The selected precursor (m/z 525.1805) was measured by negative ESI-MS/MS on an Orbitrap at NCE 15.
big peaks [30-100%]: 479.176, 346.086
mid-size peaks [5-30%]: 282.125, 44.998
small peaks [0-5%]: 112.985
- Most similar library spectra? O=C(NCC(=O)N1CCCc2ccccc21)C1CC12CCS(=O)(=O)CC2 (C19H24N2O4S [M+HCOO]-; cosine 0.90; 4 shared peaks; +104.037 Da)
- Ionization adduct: [M+HCOO]-
- Molecular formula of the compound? C25H28N4O4S
- Putative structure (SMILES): c1(S(=O)(=O)N2CCC(C(=O)NC(C)C(=O)N3CCCc4ccccc43)CC2)ccc(C#N)cc1
- Proposed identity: 1-(4-CYANOBENZENESULFONYL)-N-[1-OXO-1-(1,2,3,4-TETRAHYDROQUINOLIN-1-YL)PROPAN-2-YL]PIPERIDINE-4-CARBOXAMIDE
